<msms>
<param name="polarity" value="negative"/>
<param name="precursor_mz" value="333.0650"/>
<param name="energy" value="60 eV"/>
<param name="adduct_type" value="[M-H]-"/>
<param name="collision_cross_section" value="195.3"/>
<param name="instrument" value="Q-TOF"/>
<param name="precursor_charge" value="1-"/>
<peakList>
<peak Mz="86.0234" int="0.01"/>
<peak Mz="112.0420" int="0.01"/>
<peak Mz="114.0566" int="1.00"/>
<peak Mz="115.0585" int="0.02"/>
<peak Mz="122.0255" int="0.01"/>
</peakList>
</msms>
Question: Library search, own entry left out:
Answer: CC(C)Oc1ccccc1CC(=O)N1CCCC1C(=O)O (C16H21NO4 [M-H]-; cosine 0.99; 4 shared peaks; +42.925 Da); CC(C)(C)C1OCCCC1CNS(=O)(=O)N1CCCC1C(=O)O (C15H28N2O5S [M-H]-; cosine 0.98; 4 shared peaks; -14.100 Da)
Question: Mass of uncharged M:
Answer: 334.0720
Question: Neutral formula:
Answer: C16H15ClN2O4
Question: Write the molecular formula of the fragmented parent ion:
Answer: C16H14ClN2O4-
Question: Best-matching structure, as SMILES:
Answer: C1CCC(C(=O)O)N1C(=O)Cc1coc(-c2ccc(Cl)cc2)n1
